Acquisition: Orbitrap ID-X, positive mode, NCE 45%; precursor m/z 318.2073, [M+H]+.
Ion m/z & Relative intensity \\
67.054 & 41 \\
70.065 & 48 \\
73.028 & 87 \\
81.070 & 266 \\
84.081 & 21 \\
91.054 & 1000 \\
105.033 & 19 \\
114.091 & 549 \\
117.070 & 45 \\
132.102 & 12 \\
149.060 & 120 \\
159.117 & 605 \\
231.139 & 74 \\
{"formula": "C19H27NO3", "smiles": "O=C(OCCN1CCOCC1)C1(c2ccccc2)CCCCC1"}
